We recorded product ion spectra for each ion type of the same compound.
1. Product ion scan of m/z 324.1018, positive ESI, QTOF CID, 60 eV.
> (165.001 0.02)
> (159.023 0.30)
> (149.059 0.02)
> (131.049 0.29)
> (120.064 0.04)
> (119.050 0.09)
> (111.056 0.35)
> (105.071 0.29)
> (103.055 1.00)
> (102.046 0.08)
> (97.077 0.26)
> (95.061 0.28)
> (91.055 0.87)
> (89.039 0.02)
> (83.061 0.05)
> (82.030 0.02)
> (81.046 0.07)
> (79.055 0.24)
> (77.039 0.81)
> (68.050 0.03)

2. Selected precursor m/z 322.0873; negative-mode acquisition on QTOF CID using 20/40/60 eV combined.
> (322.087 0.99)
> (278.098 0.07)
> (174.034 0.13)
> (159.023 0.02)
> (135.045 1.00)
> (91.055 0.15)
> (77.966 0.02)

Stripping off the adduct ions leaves 323.0945 from 324.1018 as [M+H]+, 323.0946 from 322.0873 as [M-H]-.
FORMULA	C14H17N3O4S
FRAGMENTS	from the [M+H]+ precursor, 131.049 C9H7O+, 105.071 C8H9+, 103.055 C8H7+, 91.055 C7H7+, 77.039 C6H5+
NAME	4-[2-(1,4-dimethyl-1H-pyrazole-5-sulfonamido)ethyl]benzoic acid
SMILES	Cc1cnn(C)c1S(=O)(=O)NCCc1ccc(C(=O)O)cc1
